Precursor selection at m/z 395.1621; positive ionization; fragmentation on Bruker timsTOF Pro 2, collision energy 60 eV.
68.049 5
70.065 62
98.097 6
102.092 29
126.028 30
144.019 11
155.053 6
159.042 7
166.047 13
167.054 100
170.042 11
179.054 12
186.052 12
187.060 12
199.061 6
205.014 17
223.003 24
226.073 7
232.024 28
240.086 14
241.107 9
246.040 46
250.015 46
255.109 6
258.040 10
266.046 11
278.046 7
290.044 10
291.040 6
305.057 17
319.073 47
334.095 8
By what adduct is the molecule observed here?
[M+H]+
Candidate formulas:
C17H25F3N2O3S (+2.6 ppm), C18H18F4N6 (+4.9 ppm), C16H24F6O4 (-7.8 ppm); 130 CHNOPSFCl formulas within 10 ppm
Which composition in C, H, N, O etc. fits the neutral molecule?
C17H25F3N2O3S
Putative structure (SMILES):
CCC1CN(c2ccc(S(C)(=O)=O)cc2C(F)(F)F)CCN1CCOC
